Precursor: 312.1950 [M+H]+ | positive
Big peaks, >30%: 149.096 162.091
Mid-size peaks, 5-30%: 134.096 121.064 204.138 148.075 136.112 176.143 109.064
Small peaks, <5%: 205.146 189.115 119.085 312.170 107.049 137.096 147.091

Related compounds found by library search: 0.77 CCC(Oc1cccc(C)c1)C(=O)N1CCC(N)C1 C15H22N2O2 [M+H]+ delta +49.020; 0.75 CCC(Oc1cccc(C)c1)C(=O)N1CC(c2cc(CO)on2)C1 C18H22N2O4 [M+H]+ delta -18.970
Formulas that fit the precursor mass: C15H26ClN5 (+0.2 ppm), C20H25NO2 (-2.6 ppm), C13H30FN3S2 (+3.9 ppm), C14H30ClNO4 (+4.5 ppm); 11 CHNOPSFCl formulas within 5 ppm
What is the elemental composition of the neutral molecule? C20H25NO2
Interpreted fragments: 162.091 C10H12NO+; 149.096 C10H13O+; 134.096 C9H12N+
What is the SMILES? CCC(Oc1cccc(C)c1)C(=O)Nc1c(C)cc(C)cc1C
Instrument: Orbitrap ID-X
Collision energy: NCE 30
